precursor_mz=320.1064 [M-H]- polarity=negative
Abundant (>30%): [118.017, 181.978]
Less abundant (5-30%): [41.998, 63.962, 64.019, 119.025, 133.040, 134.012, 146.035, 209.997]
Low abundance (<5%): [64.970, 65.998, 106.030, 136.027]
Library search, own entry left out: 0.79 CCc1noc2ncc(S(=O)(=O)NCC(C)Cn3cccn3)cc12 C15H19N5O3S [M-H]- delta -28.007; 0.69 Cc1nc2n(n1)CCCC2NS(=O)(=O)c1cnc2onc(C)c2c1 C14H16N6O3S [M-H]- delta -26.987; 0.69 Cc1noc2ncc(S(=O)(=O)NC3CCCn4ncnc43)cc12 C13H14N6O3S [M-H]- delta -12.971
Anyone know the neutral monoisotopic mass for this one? 321.1147
Formulas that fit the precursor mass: C11H23F3NO2PS (-0.8 ppm), C15H22ClF2NS (+2.2 ppm), C15H19N3O3S (-3.2 ppm), C15H16FN3O4 (+3.7 ppm), C11H21ClN5O2P (+4.8 ppm); 27 CHNOPSFCl formulas within 5 ppm
Suggest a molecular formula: C15H19N3O3S
Major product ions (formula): 209.997 C7H4N3O3S-; 181.978 C6H2N2O3S-; 133.040 C7H5N2O-; 119.025 C6H3N2O-; 118.017 C6H2N2O-; 64.970 HO2S-; 63.962 O2S-
Unsaturation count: 8
Predicted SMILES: Cc1noc2ncc(S(=O)(=O)NCCC3=CCCCC3)cc12
MS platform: Orbitrap ID-X
Collision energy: NCE 60%
